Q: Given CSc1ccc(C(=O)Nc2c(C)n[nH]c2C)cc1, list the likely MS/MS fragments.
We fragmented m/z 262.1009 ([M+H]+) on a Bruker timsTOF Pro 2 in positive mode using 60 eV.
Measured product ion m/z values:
<mass>79.055 77.039 108.003 151.022 123.027 97.011 135.998 91.054 81.988 121.011 68.980 95.061</mass>
<h>100 91 62 38 32 21 19 16 9 7 6 6</h>
<annotation>"C6H7+" "C6H5+" "C6H4S+" "C8H7OS+" "C7H7S+" "" "" "" "" "C7H5S+" "" "C5H7N2+"</annotation>
CCS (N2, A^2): 170.4
